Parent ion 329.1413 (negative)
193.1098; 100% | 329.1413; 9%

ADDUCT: [M-H]-
CANDIDATE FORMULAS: C17H27FOS2 (-0.5 ppm), C13H24F2O7 (-1.3 ppm), C17H19FN4O2 (-1.9 ppm), C12H22N6O3S (+3.5 ppm), C10H19FN10S (-4.0 ppm); 50 CHNOPSFCl formulas within 10 ppm
FORMULA: C17H19FN4O2
PRECURSOR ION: C17H18FN4O2-
FRAGMENTS: 193.1098 C9H13N4O-
GROUPS: amide; benzene ring; piperidine; pyrazole; aryl fluoride
SMILES: NC(=O)c1cn[nH]c1C1CCCCN1C(=O)Cc1ccccc1F
NAME: 5-{1-[2-(2-fluorophenyl)acetyl]piperidin-2-yl}-1H-pyrazole-4-carboxamide
INSTRUMENT: Bruker timsTOF Pro 2
COLLISION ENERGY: 20 eV
CCS: 188.3
